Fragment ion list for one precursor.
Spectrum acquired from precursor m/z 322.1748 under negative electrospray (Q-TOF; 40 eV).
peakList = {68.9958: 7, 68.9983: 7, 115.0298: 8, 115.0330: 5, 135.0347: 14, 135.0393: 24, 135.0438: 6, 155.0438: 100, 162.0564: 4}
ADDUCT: [M-H]-
NEUTRAL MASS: 323.1821
PRECURSOR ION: C14H23F3N3O2-
FRAGMENTS: 155.0438 C4H6F3N2O-, 135.0393 C4H5F2N2O-, 68.9958 CF3-
FORMULA: C14H24F3N3O2
RDBE: 3
GROUPS: amide; secondary amine; trifluoromethyl
SMILES: CC(CC(=O)N1CCCCCC1)NCC(=O)NCC(F)(F)F
